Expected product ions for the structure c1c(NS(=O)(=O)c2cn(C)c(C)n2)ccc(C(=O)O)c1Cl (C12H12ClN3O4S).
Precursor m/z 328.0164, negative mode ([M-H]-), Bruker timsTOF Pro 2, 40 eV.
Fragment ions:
+++, 30-100%: 125.004	169.065	248.051	284.027
++, 5-30%: 88.020	89.027	95.025	95.061	158.015	159.024	168.056	188.965	198.035	205.042	233.026
+, 0-5%: 168.993
CCS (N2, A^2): 174.5
